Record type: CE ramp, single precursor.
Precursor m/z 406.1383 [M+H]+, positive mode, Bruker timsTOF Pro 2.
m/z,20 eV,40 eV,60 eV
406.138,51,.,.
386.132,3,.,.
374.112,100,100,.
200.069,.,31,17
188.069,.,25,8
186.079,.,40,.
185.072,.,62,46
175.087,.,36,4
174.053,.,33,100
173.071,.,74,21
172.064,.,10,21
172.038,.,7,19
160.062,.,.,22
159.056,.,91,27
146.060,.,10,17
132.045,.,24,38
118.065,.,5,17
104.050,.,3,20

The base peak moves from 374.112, C19H15F3N3O2+, at the lowest energy to 174.053, C8H7F3N+, at the highest.
What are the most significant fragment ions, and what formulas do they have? 374.112 C19H15F3N3O2+; 200.069 C10H9F3N+; 188.069 C9H9F3N+; 186.079 C11H10N2O+; 174.053 C8H7F3N+; 173.071 C10H9N2O+; 172.038 C8H5F3N+; 160.062 C9H8N2O+
What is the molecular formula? C20H18F3N3O3
In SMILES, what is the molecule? COCc1nc2cc(NC3CCN(c4ccc(C(F)(F)F)cc4)C3=O)ccc2o1
Name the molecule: 3-{[2-(methoxymethyl)-1,3-benzoxazol-5-yl]amino}-1-[4-(trifluoromethyl)phenyl]pyrrolidin-2-one
